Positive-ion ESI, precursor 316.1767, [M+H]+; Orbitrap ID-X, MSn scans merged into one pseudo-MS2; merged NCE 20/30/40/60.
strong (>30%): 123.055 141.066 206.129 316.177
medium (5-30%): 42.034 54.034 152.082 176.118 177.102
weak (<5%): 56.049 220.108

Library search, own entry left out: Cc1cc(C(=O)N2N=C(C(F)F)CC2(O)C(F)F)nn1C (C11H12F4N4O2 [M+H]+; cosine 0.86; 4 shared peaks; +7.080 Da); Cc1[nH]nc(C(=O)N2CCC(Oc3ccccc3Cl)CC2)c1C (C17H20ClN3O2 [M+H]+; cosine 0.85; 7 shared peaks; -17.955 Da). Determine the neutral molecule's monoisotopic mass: 315.1695. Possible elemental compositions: C12H26FNO7 (+0.3 ppm), C16H21N5O2 (-0.3 ppm), C11H24F3N5S (-3.3 ppm), C10H27Cl2N7 (-3.4 ppm), C13H22FN5O3 (-3.9 ppm); 12 CHNOPSFCl formulas within 5 ppm. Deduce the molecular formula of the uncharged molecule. C16H21N5O2. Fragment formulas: 206.129 C11H16N3O+; 177.102 C10H13N2O+; 176.118 C10H14N3+; 152.082 C7H10N3O+; 123.055 C6H7N2O+; 56.049 C3H6N+; 54.034 C3H4N+; 42.034 C2H4N+. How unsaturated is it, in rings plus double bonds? 9. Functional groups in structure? amide; pyrrolidine; pyrazole. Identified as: 3-{[1-(1,3-dimethyl-1H-pyrazole-5-carbonyl)pyrrolidin-3-yl]methoxy}-6-methylpyridazine. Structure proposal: Cc1ccc(OCC2CCN(C(=O)c3cc(C)nn3C)C2)nn1.
